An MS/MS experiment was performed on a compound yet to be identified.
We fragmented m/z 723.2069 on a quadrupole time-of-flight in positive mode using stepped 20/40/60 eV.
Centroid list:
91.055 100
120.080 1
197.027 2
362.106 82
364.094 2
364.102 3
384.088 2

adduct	[2M+H]+
neutral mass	361.0984
precursor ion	C36H39N2O10S2+
fragments	362.106 C18H20NO5S+; 91.055 C7H7+
diagnostic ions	91.055 = benzyl/tropylium
formula	C18H19NO5S
rdbe	10
groups	carboxylic acid, amide, sulfone, benzene ring
smiles	CCS(=O)(=O)c1ccc(C(=O)N(CC(=O)O)Cc2ccccc2)cc1
